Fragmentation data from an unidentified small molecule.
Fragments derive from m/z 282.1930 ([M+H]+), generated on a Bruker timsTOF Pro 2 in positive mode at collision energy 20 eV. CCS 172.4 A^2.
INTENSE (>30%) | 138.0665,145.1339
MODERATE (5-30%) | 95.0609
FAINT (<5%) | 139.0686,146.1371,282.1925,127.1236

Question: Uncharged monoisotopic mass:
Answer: 281.1852
Question: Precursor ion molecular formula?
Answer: C13H24N5O2+
Question: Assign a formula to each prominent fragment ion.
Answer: 145.1339 C7H17N2O+, 138.0665 C6H8N3O+, 95.0609 C5H7N2+
Question: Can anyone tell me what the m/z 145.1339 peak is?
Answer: C7H17N2O+
Question: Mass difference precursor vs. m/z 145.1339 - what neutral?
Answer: C6H7N3O
Question: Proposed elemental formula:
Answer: C13H23N5O2
Question: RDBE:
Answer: 5
Question: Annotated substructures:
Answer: alcohol; tertiary amine; urea; piperazine; imidazole
Question: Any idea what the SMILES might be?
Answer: CC(O)CN1CCN(C(=O)NCc2nccn2C)CC1
Question: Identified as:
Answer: 4-[(2R)-2-hydroxypropyl]-N-[(1-methyl-1H-imidazol-2-yl)methyl]piperazine-1-carboxamide
